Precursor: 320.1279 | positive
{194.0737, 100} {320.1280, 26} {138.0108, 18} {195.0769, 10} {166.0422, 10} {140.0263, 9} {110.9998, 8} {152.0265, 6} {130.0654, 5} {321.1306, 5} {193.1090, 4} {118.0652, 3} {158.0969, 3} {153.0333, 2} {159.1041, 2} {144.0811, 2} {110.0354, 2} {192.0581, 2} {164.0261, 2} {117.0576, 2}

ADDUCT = [M+H]+
NEUTRAL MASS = 319.1200
FORMULA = C15H18ClN5O
FRAGMENTS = 194.0737 C11H13ClN+; 193.1090 C9H13N4O+; 166.0422 C9H9ClN+; 152.0265 C8H7ClN+; 140.0263 C7H7ClN+; 138.0108 C7H5ClN+; 130.0654 C9H8N+; 110.9998 C6H4Cl+
SMILES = Cc1n[nH]nc1C(=O)NC1CCCN(c2ccccc2Cl)C1
INSTRUMENT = Bruker timsTOF Pro 2
COLLISION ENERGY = 20/40/60 eV combined
CCS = 172.2
